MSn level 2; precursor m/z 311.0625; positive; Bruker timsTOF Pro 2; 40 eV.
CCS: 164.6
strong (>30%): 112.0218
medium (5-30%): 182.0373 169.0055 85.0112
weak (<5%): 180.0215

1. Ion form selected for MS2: [M+H]+
2. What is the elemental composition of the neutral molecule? C14H15ClN2O2S
3. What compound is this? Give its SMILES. Cc1ncsc1CN(C)Cc1c(Cl)cccc1C(=O)O
